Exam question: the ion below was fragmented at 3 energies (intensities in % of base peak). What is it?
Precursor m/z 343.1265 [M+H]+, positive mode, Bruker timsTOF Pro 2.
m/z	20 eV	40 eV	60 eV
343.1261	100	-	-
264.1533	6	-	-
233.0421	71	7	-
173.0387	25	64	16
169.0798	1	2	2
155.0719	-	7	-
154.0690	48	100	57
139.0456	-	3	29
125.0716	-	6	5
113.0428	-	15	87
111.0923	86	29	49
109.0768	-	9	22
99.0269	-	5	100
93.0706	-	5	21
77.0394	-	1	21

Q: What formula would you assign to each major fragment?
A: 233.0421 C8H13N2O2S2+, 154.0690 C8H12NS+, 139.0456 C7H9NS+, 111.0923 C6H11N2+, 109.0768 C6H9N2+
Q: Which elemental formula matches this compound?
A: C14H22N4O2S2
Q: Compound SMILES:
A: C(C)(C)(C)c1csc(CNS(=O)(=O)c2c(C)nn(C)c2C)n1
